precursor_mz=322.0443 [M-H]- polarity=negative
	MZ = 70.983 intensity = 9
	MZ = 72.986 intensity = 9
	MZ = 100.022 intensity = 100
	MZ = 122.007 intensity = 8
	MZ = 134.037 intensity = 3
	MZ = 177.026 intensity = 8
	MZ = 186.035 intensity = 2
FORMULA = C12H13N5O2S2
FRAGMENTS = 100.022 C4H6NS-, 70.983 C2HNS-
SMILES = C1CS(=O)CCN1C(=O)Nc1nnc(-c2ccccn2)s1
INSTRUMENT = Bruker timsTOF Pro 2
COLLISION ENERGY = 60 eV
CCS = 177.4
